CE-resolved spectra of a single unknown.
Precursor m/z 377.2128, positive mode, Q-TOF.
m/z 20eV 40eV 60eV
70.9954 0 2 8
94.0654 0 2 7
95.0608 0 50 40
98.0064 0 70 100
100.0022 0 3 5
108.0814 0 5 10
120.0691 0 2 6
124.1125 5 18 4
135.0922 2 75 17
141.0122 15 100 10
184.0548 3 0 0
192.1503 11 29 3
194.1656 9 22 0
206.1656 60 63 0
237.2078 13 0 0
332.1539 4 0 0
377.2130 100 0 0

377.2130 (C18H29N6OS+) dominates at low energy and 98.0064 (C4H4NS+) at high energy.
Fragmented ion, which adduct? [M+H]+. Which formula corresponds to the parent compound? C18H28N6OS. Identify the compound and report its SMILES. CCN1CCCC(CN(C)C(=O)NCc2cscn2)C1c1cnn(C)c1.
